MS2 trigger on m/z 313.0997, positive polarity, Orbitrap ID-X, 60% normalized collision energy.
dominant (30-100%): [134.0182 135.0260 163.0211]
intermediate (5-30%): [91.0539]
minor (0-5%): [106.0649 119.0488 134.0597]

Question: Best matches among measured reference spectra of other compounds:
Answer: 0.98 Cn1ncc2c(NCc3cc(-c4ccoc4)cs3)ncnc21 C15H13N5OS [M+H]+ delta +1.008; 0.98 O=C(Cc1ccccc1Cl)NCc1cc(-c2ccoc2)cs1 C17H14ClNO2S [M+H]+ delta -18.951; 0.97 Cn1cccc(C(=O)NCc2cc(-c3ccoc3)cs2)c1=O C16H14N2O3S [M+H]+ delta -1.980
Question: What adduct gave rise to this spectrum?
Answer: [M+H]+
Question: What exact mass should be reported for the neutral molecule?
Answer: 312.0932
Question: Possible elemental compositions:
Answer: C17H16N2O2S (-2.6 ppm), C18H17O3P (+2.9 ppm), C9H15ClF2N6O2 (+3.6 ppm); 30 CHNOPSFCl formulas within 5 ppm
Question: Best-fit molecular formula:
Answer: C17H16N2O2S
Question: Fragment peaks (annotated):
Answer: 163.0211 C9H7OS+; 135.0260 C8H7S+; 134.0182 C8H6S+
Question: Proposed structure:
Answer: Cc1ccccc1NC(=O)NCc1cc(-c2ccoc2)cs1
